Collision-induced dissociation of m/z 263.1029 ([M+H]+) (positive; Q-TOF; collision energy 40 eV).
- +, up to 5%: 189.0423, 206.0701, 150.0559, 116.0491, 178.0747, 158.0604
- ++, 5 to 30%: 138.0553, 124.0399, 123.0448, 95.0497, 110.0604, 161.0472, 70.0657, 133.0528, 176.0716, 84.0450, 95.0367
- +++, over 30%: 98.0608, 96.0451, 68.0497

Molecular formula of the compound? C13H14N2O4
What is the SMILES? COc1ccc(O)c(NC(=O)c2oc(C)nc2C)c1
